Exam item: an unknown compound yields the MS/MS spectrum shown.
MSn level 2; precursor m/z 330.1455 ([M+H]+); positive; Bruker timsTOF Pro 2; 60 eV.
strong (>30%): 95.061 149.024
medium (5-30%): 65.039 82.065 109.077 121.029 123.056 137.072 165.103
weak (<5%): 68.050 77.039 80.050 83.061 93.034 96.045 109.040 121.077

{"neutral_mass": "329.1376", "precursor_ion": "C17H20N3O4+", "formula": "C17H19N3O4", "smiles": "Cn1cc(C2OCCCC2NC(=O)c2cccc3c2OCO3)cn1", "name": "N-[(2R,3S)-2-(1-methyl-1H-pyrazol-4-yl)oxan-3-yl]-1,3-dioxaindane-4-carboxamide"}
